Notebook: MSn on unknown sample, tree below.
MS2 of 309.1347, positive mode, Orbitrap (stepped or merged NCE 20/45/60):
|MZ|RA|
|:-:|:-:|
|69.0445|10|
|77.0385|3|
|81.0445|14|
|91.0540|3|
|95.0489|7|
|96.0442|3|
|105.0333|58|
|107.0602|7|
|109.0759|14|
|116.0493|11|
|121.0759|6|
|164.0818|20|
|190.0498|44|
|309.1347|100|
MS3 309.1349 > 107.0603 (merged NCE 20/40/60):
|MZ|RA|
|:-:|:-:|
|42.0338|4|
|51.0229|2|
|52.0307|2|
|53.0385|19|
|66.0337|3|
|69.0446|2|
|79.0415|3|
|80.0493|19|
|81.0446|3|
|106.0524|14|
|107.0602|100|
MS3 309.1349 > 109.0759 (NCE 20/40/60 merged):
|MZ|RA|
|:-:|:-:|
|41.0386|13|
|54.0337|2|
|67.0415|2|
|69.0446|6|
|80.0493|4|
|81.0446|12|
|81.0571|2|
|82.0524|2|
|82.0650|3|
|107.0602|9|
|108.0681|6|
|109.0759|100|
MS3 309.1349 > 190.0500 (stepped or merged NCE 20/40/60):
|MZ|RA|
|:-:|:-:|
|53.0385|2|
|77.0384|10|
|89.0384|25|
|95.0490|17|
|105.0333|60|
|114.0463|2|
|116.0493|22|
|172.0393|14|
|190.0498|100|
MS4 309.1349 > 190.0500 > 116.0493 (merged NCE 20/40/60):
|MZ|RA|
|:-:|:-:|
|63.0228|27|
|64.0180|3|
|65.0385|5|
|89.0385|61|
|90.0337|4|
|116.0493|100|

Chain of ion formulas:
C17H17N4O2+ -(C11H10N2O2)-> C6H7N2+
C17H17N4O2+ -(C11H8N2O2)-> C6H9N2+
1. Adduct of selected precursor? [M+H]+
2. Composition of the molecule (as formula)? C17H16N4O2
3. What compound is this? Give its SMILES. O=C(c1cc(-c2ccccc2)on1)N1CC(Cn2ccnc2)C1
